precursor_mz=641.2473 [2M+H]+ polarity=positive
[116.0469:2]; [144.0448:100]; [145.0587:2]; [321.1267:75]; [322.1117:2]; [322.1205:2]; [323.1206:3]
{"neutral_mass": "320.1195", "formula": "C16H20N2O3S", "fragments": "321.1267 C16H21N2O3S+, 144.0448 C9H6NO+", "groups": "amide, sulfone, benzene ring, indole", "smiles": "CN(C(=O)c1ccc2[nH]ccc2c1)C1CCCC1S(C)(=O)=O", "instrument": "Bruker timsTOF Pro 2", "collision_energy": "20/40/60 eV combined", "ccs": "236.7"}
